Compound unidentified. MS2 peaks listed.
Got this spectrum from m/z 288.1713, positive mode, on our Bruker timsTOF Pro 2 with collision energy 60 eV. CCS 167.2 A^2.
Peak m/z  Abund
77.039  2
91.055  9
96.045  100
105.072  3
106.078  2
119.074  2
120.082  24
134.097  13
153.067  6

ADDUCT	[M+H]+
FORMULA	C16H21N3O2
SMILES	N(C)(Cc1cn(C)c(=O)n(C)c1=O)c1ccc(C)cc1C
NAME	5-{[(2,4-dimethylphenyl)(methyl)amino]methyl}-1,3-dimethyl-1,2,3,4-tetrahydropyrimidine-2,4-dione
